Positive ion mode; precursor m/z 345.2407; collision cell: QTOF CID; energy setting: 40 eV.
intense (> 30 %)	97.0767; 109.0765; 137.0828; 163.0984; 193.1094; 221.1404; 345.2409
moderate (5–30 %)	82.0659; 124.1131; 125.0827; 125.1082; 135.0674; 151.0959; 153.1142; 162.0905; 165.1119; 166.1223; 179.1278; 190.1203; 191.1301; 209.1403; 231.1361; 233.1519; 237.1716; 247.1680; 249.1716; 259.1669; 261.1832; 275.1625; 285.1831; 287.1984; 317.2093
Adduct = [M+H]+
Candidate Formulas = C18H28N6O (+2.8 ppm), C20H34F2S (-4.4 ppm), C19H33FO4 (-8.3 ppm); 17 CHNOPSFCl formulas within 10 ppm
Formula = C18H28N6O
Fragments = 249.1716 C13H21N4O+; 233.1519 C11H17N6+; 221.1404 C11H17N4O+; 193.1094 C9H13N4O+; 163.0984 C8H11N4+; 137.0828 C6H9N4+; 109.0765 C6H9N2+; 97.0767 C5H9N2+
Smiles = CCn1c(Cn2nc(C)cc2C)nnc1N1CC2(CCC2)OCC1C
